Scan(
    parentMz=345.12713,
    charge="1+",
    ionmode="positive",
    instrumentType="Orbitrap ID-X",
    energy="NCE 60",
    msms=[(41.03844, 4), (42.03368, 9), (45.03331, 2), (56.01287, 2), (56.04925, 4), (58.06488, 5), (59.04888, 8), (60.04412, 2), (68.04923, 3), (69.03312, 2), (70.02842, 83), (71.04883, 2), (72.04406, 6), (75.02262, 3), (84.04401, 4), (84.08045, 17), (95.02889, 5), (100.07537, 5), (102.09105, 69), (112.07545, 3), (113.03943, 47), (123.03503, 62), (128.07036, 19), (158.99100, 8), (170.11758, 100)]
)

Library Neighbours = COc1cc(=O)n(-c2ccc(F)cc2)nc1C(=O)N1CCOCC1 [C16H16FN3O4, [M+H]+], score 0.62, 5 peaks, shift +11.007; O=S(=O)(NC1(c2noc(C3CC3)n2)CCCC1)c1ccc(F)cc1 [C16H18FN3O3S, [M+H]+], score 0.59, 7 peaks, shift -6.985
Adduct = [M+H]+
Candidate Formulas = C10H16N8O6 (+1.7 ppm), C15H21FN2O4S (-2.2 ppm), C13H27Cl2N2O2P (+3.3 ppm), C17H25ClO3S (-4.2 ppm); 42 CHNOPSFCl formulas within 5 ppm
Formula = C15H21FN2O4S
Fragments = 170.11758 C9H16NO2+, 158.99100 C6H4FO2S+, 128.07036 C6H10NO2+, 102.09105 C5H12NO+, 84.08045 C5H10N+, 70.02842 C3H4NO+, 59.04888 C3H7O+, 42.03368 C2H4N+
Rdbe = 6
Smiles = CC1CN(C(=O)CCCNS(=O)(=O)c2ccc(F)cc2)CCO1
